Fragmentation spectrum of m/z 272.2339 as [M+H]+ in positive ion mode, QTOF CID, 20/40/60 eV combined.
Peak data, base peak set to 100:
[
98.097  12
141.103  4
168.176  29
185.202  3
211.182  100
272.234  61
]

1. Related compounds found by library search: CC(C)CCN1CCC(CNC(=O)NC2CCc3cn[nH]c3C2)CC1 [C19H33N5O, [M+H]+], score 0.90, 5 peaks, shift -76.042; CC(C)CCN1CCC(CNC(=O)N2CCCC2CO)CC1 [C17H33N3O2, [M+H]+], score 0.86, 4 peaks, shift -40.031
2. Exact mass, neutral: 271.2260
3. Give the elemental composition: C14H29N3O2
4. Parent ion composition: C14H30N3O2+
5. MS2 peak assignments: 211.182 C12H23N2O+, 185.202 C11H25N2+, 168.176 C11H22N+, 141.103 C7H13N2O+, 98.097 C6H12N+
6. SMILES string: C(CO)NC(=O)NCC1CCN(CCC(C)C)CC1
